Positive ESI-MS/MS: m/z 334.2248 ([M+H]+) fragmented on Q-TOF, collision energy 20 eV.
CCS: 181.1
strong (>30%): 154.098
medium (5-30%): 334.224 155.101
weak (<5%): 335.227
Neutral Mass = 333.2165
Candidate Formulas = C15H32N3O3P (-1.8 ppm), C16H32ClN3O2 (-2.3 ppm), C17H27N5O2 (+3.1 ppm), C12H28ClN9 (+5.7 ppm), C22H27N3 (-8.9 ppm); 12 CHNOPSFCl formulas within 10 ppm
Formula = C17H27N5O2
Fragments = 154.098 C7H12N3O+
Rdbe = 7
Smiles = CCn1cc(C2OCCCC2CN2CC(N3CCNC3=O)C2)cn1
